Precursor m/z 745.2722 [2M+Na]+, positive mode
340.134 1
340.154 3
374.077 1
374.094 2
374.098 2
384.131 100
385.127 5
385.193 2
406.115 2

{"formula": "C21H19N3O3", "fragments": "384.131 C21H19N3NaO3+", "instrument": "Bruker timsTOF Pro 2", "collision_energy": "stepped 20/40/60 eV", "ccs": "267.2"}
